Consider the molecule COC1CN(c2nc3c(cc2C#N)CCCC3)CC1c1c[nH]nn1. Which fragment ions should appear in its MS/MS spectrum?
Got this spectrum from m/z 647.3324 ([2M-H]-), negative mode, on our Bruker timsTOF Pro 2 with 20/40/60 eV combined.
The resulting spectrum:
30-100%: m/z 323.163
5-30%: m/z 291.137
0-5%: m/z 236.118; 196.087
